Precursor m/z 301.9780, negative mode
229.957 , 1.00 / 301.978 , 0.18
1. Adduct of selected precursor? [M-H]-
2. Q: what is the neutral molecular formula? C8H8F3NO4S2
3. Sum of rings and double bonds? 4
4. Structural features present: carboxylic acid, sulfonamide, thiophene, trifluoromethyl
5. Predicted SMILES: O=C(O)CCNS(=O)(=O)c1ccc(C(F)(F)F)s1
6. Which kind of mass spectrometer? Bruker timsTOF Pro 2
7. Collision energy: 20 eV
8. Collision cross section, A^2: 153.7
